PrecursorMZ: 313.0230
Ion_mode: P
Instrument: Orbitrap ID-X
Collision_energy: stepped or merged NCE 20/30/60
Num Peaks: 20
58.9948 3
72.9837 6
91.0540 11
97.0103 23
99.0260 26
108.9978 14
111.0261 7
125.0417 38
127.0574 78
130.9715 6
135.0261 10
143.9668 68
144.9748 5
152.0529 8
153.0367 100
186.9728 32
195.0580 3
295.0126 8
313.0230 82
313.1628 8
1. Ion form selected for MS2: [M+H]+
2. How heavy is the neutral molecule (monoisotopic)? 312.0158
3. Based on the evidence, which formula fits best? C13H13ClN2OS2
4. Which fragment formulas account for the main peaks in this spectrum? 153.0367 C8H9OS+; 143.9668 C5H3ClNS+; 127.0574 C7H11S+
5. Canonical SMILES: CCc1c(C(=O)NN=Cc2ccc(Cl)s2)csc1C
